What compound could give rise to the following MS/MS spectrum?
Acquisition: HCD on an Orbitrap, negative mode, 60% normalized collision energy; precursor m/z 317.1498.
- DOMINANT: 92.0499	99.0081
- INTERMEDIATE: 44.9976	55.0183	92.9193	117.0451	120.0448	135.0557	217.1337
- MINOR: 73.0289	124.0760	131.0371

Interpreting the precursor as [M-H]- gives M = 317.1498 + 1.0073, i.e. 318.1571 Da.
Entry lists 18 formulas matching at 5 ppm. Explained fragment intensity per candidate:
C11H23N6O3P +0.5 ppm, 98%
C10H19FN8O3 +2.1 ppm, 98%
C15H24F2N2OS -2.1 ppm, 93%
C17H22N2O4 -2.8 ppm, 98%
Coverage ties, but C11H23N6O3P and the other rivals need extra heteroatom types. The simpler C17H22N2O4 is right (-2.8 ppm; RDBE 8).
Assign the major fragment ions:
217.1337 C13H17N2O-, loss of C4H4O3
135.0557 C7H7N2O-, loss of C10H14O3
117.0451 C7H5N2-, loss of C10H16O4
99.0081 C4H3O3-, loss of C13H18N2O
92.0499 C6H6N-, loss of C11H15NO4
55.0183 C3H3O-, loss of C14H18N2O3
44.9976 CHO2-, loss of C16H20N2O2
Formula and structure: C17H22N2O4; O=C(O)CCC(=O)Nc1ccccc1C(=O)N1CCCCCC1
